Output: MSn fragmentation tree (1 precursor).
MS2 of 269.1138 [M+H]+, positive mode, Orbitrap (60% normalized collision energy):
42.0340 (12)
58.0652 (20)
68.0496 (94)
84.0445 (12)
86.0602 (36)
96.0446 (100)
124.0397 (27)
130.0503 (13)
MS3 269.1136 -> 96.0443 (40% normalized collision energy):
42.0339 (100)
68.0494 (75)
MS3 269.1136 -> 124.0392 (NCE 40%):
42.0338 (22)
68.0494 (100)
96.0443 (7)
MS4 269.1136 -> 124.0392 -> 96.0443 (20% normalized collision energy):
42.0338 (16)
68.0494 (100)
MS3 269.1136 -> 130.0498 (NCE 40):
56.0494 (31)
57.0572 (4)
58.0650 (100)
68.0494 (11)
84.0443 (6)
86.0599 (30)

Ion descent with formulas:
C12H17N2O5+ -(C7H11NO4)-> C5H6NO+
C12H17N2O5+ -(C6H11NO3)-> C6H6NO2+ -(CO)-> C5H6NO+
C12H17N2O5+ -(C7H9NO2)-> C5H8NO3+
Q: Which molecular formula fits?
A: C12H16N2O5
Q: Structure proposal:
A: Cc1nc(C)c(C(=O)N2CCOCC2CC(=O)O)o1
